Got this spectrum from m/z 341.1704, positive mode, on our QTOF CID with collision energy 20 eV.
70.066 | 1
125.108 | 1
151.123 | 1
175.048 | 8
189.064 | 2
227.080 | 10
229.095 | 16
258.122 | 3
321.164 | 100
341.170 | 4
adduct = [M+H]+
candidate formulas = C18H29O2PS (+1.6 ppm), C15H19F3N6 (+2.3 ppm), C15H29ClO6 (-6.3 ppm), C18H26FO3P (+8.1 ppm); 45 CHNOPSFCl formulas within 10 ppm
formula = C15H19F3N6
precursor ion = C15H20F3N6+
smiles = Cn1nncc1CNC1CCN(c2ccc(C(F)(F)F)cn2)CC1
name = N-[(1-methyl-1H-1,2,3-triazol-5-yl)methyl]-1-[5-(trifluoromethyl)pyridin-2-yl]piperidin-4-amine
